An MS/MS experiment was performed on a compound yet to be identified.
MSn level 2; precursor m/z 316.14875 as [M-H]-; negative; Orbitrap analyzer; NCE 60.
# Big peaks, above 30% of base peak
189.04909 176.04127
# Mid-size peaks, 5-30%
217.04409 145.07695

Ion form [M-H]-; neutral M computed as 316.14875 + 1.0073 = 317.1560.
Accurate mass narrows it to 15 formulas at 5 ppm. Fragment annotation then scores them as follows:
C17H23N3OS -0.5 ppm, 100%
C11H22F3N3O4 -0.7 ppm, 96%
C16H25ClFNO2 +0.8 ppm, 96%
Fragments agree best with C17H23N3OS, which has 8 rings plus double bonds and a -0.5 ppm error.
Fragment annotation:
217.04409 C11H9N2OS-, loss of C6H13N
189.04909 C10H9N2S-, loss of C7H13NO
176.04127 C9H8N2S-, loss of C8H14NO
145.07695 C9H9N2-, loss of C8H13NOS
Solution: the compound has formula C17H23N3OS and SMILES C1CCCCN(C(=O)CSc2nc3cc(C)c(C)cc3[nH]2)C1.
